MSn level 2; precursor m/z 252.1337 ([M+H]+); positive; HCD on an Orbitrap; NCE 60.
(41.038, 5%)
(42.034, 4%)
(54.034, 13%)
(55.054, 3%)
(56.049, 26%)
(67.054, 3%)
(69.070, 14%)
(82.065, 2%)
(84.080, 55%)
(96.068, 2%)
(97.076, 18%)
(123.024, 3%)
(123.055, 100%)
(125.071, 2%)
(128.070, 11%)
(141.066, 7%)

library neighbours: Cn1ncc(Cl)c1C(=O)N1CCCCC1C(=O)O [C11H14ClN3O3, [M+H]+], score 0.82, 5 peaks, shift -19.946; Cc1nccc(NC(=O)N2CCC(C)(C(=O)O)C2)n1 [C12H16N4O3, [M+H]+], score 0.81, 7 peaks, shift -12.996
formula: C12H17N3O3
smiles: Cc1cc(C(=O)N2CCCCC2C(=O)O)n(C)n1
